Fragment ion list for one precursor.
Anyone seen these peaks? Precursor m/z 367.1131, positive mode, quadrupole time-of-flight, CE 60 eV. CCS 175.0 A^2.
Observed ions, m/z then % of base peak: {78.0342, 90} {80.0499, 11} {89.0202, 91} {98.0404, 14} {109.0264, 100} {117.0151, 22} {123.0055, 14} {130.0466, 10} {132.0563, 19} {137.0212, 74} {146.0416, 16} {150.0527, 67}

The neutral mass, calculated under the [M+H]+ assumption, is 367.1131 - 1.0073 = 366.1058 Da.
Mass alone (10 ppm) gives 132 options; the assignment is C15H13F3N6O2, error +1.7 ppm, RDBE 11.
Which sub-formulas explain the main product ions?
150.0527 C6H7F3N+, loss of C9H7N5O2
130.0466 C6H6F2N+, loss of C9H8FN5O2
109.0264 C4H4F3+, loss of C11H10N6O2
89.0202 C4H3F2+, loss of C11H11FN6O2
80.0499 C5H6N+, loss of C10H8F3N5O2
78.0342 C5H4N+, loss of C10H10F3N5O2
Structure: FC(F)(F)C1(c2nc(-c3ccccn3)no2)CCN(Cc2cnon2)C1 (C15H13F3N6O2).
